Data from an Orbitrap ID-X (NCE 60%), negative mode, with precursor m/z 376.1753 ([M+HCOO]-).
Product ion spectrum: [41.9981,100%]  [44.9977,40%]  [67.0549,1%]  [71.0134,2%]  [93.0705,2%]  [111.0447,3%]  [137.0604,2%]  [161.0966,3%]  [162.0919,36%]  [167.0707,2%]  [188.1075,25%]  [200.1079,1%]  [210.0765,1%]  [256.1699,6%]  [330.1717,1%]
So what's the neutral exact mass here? 331.1784. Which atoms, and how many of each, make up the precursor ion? C20H26NO6-. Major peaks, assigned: 162.0919 C10H12NO-, 44.9977 CHO2-, 41.9981 CNO-. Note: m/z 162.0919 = C10H12NO-. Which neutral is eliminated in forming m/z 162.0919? C10H14O5. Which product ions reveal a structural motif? 41.9981 = cyanate. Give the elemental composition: C19H25NO4. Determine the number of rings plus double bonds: 8. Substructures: carboxylic acid; amide; benzene ring. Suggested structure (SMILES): CC(C)c1ccccc1C(=O)NC1CCOC2(C1)CC(C(=O)O)C2.
